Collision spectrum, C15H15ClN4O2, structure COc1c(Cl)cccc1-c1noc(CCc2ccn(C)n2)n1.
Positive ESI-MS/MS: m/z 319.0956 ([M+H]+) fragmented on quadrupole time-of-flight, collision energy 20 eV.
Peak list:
95.061 17 C5H7N2+
109.076 13 C6H9N2+
137.072 100
319.096 16 C15H16ClN4O2+
